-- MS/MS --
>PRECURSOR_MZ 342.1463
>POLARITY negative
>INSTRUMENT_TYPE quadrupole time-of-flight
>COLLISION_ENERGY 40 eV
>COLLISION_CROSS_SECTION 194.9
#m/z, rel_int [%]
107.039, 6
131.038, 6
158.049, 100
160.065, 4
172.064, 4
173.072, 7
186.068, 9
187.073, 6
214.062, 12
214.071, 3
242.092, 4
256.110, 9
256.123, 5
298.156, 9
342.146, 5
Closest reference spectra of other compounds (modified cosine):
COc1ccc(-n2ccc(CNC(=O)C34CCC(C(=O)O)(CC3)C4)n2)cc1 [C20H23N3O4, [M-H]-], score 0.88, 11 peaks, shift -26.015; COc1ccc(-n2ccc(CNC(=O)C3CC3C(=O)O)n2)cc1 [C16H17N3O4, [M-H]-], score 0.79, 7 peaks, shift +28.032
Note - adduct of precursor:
[M-H]-
Provide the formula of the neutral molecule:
C18H21N3O4
What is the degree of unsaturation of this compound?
10
What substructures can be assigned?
carboxylic acid, amide, methoxy, benzene ring, pyrazole
2D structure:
COc1ccc(-n2ccc(CNC(=O)C3CCC(C(=O)O)C3)n2)cc1
